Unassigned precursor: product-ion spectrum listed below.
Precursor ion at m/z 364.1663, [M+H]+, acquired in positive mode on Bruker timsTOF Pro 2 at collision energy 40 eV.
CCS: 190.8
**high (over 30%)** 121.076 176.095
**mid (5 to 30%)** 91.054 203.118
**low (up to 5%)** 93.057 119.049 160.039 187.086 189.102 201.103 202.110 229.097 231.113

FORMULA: C21H21N3O3
SMILES: O=C1CC(Nc2ccc(N3CCCC3=O)cc2)C(=O)N1Cc1ccccc1
